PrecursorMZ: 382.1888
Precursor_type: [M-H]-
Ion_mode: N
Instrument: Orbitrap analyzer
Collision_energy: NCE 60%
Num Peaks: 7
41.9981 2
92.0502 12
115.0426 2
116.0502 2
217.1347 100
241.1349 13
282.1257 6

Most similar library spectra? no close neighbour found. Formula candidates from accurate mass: C11H27FN9O3P (+0.6 ppm), C20H25N5O3 (+0.9 ppm), C12H29N7O5S (+2.6 ppm); 26 CHNOPSFCl formulas within 5 ppm. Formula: C20H25N5O3. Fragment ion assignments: 217.1347 C13H17N2O-; 92.0502 C6H6N-. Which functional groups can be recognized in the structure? amide; benzene ring. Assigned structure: O=C(Nc1ccc(C(=O)N2CCCCCC2)cc1)c1cn(C2CCOC2)nn1.
